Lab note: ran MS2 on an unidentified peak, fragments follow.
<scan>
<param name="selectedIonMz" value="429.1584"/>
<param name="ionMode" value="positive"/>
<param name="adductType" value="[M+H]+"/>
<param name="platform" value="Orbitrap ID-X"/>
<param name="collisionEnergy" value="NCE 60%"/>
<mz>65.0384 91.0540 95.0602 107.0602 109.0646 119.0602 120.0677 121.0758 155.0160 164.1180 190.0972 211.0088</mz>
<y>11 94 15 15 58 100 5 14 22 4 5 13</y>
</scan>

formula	C21H24N4O4S
name	1-(4-METHYLBENZENESULFONYL)-5-[4-(PYRIDIN-2-YL)PIPERAZINE-1-CARBONYL]PYRROLIDIN-2-ONE
smiles	Cc1ccc(S(=O)(=O)N2C(=O)CCC2C(=O)N2CCN(c3ccccn3)CC2)cc1
